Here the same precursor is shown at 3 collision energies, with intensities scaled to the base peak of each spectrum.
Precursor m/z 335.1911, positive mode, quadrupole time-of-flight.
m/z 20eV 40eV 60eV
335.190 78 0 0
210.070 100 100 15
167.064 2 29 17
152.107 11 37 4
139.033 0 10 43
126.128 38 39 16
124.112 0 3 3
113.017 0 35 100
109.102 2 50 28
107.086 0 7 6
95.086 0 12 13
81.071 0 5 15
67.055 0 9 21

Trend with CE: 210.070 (C9H12N3OS+) dominant early, 113.017 (C4H5N2S+) dominant late.
What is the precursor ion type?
[M+H]+
Main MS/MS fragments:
210.070 C9H12N3OS+, 167.064 C8H11N2S+, 152.107 C9H14NO+, 139.033 C6H7N2S+, 126.128 C8H16N+, 113.017 C4H5N2S+, 109.102 C8H13+, 95.086 C7H11+
Write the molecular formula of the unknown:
C17H26N4OS
Which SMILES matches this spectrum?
O=C(NC1CCN(c2nccs2)CC1)N1CC2CCCCC2C1
Identify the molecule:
(3aR,7aS)-N-[1-(1,3-thiazol-2-yl)piperidin-4-yl]-octahydro-1H-isoindole-2-carboxamide
